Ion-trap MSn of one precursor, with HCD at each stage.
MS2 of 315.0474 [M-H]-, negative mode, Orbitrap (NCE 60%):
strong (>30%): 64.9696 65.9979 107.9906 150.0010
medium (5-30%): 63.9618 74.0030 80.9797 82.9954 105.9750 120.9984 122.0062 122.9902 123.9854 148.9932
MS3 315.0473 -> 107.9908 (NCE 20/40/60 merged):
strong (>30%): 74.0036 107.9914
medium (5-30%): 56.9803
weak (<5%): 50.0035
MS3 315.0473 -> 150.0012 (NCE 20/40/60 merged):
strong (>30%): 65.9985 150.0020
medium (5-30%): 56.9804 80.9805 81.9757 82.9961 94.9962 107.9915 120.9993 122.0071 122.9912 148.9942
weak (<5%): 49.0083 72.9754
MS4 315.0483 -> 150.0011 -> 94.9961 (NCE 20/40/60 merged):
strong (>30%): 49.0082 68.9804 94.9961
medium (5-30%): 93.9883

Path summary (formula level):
C12H15N2O4S2- -(C5H11NO3S)-> C7H4NOS- -(C2HNO)-> C5H3S-
Q: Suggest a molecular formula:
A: C12H16N2O4S2
Q: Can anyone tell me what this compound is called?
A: N-(3-ethoxypropyl)-4-(1,2-oxazol-5-yl)thiophene-2-sulfonamide
Q: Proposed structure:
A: C(C)OCCCNS(=O)(=O)c1cc(-c2ccno2)cs1
